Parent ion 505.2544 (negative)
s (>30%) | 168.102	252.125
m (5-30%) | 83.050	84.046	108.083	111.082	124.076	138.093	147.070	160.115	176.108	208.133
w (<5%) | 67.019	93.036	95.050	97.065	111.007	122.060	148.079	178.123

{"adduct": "[2M-H]-", "formula": "C13H19NO4", "precursor_ion": "C26H37N2O8-", "fragments": "252.125 C13H18NO4-, 124.076 C7H10NO-, 83.050 C5H7O-", "rdbe": "5", "smiles": "O=C(O)C1CC1C(=O)N(CC1CCOC1)C1CC1", "instrument": "Bruker timsTOF Pro 2", "collision_energy": "60 eV", "ccs": "218.3"}
